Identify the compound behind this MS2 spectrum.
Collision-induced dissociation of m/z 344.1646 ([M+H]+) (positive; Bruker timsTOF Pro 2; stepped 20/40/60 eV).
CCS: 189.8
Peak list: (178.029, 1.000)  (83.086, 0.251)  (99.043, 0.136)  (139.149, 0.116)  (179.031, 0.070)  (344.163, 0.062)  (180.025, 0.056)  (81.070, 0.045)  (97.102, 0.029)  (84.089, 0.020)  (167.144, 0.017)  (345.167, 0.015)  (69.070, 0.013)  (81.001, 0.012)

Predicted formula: C15H25N3O4S. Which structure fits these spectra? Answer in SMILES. O=C(Nc1nc(CS(C)(=O)=O)no1)C1CCC(C(C)(C)C)CC1.
